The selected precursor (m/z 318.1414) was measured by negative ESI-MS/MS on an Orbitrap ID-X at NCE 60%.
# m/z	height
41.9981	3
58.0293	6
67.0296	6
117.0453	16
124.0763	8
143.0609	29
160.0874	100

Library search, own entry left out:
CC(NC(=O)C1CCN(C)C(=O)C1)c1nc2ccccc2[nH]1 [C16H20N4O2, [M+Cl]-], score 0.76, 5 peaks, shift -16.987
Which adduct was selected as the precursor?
[M-H]-
What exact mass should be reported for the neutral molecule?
319.1496
Suggest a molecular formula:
C17H19F2N3O
In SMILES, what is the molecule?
n1c(C(C)NC(=O)CC2C=CCC2)n(C(F)F)c2ccccc12
